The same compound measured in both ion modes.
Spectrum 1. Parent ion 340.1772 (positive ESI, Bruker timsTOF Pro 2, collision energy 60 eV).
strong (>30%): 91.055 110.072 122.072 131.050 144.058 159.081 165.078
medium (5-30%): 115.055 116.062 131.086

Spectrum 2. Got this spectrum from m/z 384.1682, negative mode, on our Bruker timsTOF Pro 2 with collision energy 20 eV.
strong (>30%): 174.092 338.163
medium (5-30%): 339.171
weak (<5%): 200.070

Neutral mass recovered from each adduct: 339.1699 from 340.1772 as [M+H]+, 339.1700 from 384.1682 as [M+HCOO]-.
{"formula": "C18H21N5O2", "fragments": "from the [M+H]+ precursor, 159.081 C11H11O+; 131.050 C9H7O+; 122.072 C6H8N3+; 110.072 C5H8N3+; 91.055 C7H7+", "smiles": "C1CCc2nnc(CNC(=O)NC(C)c3oc4ccccc4c3C)n21"}
